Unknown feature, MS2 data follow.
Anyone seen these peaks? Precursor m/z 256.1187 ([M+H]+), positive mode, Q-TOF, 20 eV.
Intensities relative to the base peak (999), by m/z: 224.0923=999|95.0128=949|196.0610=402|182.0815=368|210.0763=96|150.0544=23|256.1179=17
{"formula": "C12H17NO5", "smiles": "CCOC(=O)CN(CCOC)C(=O)c1ccoc1", "name": "ethyl 2-[1-(furan-3-yl)-N-(2-methoxyethyl)formamido]acetate"}
